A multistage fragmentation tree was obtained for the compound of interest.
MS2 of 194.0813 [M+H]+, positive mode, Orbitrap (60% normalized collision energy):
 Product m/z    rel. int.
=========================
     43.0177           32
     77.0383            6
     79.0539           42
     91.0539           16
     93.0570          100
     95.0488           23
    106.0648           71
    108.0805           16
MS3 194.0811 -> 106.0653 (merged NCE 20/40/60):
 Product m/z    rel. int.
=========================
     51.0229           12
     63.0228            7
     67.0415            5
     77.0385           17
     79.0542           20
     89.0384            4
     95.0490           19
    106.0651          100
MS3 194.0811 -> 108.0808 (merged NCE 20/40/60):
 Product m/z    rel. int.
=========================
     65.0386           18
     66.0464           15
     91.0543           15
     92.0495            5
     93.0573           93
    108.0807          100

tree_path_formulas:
C10H12NO3+ -(C3H4O3)-> C7H8N+
C10H12NO3+ -(C3H2O3)-> C7H10N+
{"formula": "C10H11NO3", "smiles": "CC(=O)Nc1ccc(C)c(C(=O)O)c1", "name": "5-acetamido-2-methylbenzoic acid"}
